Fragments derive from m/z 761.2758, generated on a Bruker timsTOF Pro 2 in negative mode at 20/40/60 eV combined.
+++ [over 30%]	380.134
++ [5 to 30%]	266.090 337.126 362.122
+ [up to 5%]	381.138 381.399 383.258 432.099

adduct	[2M-H]-
formula	C17H18F3N5O2
rdbe	10
